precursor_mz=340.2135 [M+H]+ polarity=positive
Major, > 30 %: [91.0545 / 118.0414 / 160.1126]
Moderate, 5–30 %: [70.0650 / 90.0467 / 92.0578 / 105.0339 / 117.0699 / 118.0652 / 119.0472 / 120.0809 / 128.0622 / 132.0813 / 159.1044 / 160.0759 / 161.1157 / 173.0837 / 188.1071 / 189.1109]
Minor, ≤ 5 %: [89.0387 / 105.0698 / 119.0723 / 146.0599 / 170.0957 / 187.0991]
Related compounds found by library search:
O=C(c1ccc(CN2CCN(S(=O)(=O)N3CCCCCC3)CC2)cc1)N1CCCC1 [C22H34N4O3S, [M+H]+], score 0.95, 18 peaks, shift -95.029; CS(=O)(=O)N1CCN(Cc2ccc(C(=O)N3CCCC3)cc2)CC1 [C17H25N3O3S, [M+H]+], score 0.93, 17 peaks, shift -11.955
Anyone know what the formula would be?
C19H25N5O
What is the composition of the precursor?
C19H26N5O+
Determine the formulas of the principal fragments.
188.1071 C12H14NO+; 160.1126 C11H14N+; 159.1044 C11H13N+; 132.0813 C9H10N+; 118.0652 C8H8N+; 118.0414 C6H4N3+; 91.0545 C7H7+; 90.0467 C7H6+
Fingerprint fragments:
91.0545 = benzyl/tropylium, 70.0650 = pyrrolinium (proline/pyrrolidine immonium)
Structure, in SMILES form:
O=C(c1ccc(CN2CCCC2Cn2cncn2)cc1)N1CCCC1
Which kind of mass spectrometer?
Bruker timsTOF Pro 2
CE:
60 eV
Collision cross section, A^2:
176.6
